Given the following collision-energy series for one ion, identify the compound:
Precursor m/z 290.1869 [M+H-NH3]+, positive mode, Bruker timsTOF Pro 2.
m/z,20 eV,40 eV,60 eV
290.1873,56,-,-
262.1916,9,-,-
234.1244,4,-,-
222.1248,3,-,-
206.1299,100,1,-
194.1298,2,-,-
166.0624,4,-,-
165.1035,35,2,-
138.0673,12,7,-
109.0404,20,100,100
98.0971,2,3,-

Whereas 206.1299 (C11H16N3O+) is the most intense fragment under gentle conditions, 109.0404 (C5H5N2O+) prevails under harsh ones.
Deduce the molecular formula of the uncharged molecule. C16H26N4O2. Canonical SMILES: Cc1cc(C(=O)N(CC(N)=O)C2CCCC2)nn1C(C)(C)C. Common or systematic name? 2-[1-(1-tert-butyl-5-methyl-1H-pyrazol-3-yl)-N-cyclopentylformamido]acetamide.
